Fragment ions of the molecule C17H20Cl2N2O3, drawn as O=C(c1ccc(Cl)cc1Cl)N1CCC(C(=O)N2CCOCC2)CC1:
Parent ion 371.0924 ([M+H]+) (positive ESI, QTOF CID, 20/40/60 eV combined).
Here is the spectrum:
mz_array = { 144.9612, 172.9563, 284.0245, 371.0930 };
intensity_array = { 17, 100, 16, 39 };
